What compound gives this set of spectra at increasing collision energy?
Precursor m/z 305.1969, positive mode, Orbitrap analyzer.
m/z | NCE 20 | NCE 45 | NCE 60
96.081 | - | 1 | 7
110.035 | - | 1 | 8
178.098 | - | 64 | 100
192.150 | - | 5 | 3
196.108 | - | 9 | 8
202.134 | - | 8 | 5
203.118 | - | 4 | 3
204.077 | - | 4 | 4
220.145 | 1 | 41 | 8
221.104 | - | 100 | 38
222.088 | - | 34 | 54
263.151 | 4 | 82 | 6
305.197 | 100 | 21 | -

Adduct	[M+H]+
Formula	C16H24N4O2
Class	Imidazopyrimidines / Purines and purine derivatives
Smiles	CCCn1c(=O)c2[nH]c(C3CCCC3)nc2n(CCC)c1=O
